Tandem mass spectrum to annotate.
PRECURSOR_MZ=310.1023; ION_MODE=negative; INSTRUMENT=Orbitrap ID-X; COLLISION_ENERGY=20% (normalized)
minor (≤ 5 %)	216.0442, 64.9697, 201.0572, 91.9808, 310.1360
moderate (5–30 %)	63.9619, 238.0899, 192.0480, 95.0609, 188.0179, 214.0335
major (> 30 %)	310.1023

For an [M-H]- ion, the uncharged species has mass 310.1023 + 1.0073 = 311.1096 Da.
Candidates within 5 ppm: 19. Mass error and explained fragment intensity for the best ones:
C9H19ClFN7S +0.2 ppm, 64%
C11H16F3N3O4 +0.9 ppm, 64%
C14H18FN3O2S -2.6 ppm, 95%
C15H22NO2PS -4.2 ppm, 84%
For C14H18FN3O2S, m/z 95.0609 corresponds to C5H7N2-; C15H22NO2PS offers no such fragment.
Result: C14H18FN3O2S explains the most MS/MS signal at -2.6 ppm, RDBE 7.
Reading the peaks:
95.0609 C5H7N2-, loss of C9H10FNO2S
63.9619 O2S-, loss of C14H17FN3
Structural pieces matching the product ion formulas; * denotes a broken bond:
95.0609 *n1nc(C)cc1C
Taken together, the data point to Cc1cc(C)n(CCNS(=O)(=O)Cc2cccc(F)c2)n1 (C14H18FN3O2S).
